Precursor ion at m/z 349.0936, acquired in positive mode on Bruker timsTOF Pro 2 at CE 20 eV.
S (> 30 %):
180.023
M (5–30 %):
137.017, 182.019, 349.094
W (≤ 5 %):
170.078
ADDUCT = [M+H]+
FORMULA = C16H14F2N4OS
SMILES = O=C(NCc1cn2ccsc2n1)N1CCc2c(F)ccc(F)c2C1
